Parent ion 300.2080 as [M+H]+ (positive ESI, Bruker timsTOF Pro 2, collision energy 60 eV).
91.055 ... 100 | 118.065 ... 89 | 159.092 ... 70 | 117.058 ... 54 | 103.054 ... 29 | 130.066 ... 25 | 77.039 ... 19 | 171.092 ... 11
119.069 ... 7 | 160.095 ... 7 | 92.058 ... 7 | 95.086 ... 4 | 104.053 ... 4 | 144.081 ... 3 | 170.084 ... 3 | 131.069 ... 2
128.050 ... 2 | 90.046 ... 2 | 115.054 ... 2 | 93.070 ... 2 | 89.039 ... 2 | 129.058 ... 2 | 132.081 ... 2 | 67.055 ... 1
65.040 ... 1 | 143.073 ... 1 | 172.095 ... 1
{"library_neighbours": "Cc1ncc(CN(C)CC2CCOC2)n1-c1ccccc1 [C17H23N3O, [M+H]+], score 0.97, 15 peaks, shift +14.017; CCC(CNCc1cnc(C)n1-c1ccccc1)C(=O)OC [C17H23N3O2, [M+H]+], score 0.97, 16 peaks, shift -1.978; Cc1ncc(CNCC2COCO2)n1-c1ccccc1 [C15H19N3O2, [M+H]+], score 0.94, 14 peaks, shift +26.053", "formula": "C18H25N3O", "fragments": "159.092 C10H11N2+; 91.055 C7H7+; 77.039 C6H5+", "name": "(1-methyl-2-{[(2-methyl-1-phenyl-1H-imidazol-5-yl)methyl]amino}cyclopentyl)methanol", "smiles": "Cc1ncc(CNC2CCCC2(C)CO)n1-c1ccccc1"}
